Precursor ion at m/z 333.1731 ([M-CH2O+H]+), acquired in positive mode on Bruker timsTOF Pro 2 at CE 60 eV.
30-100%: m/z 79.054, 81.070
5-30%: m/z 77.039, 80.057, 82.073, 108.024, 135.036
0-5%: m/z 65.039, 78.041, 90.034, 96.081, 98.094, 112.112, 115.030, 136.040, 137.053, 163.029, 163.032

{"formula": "C18H26N4O2S", "smiles": "O=C1CNCCN1CC(=O)N(Cc1ccsc1)C1CC12CCNCC2", "name": "N-{6-azaspiro[2.5]octan-1-yl}-2-(2-oxopiperazin-1-yl)-N-[(thiophen-3-yl)methyl]acetamide"}
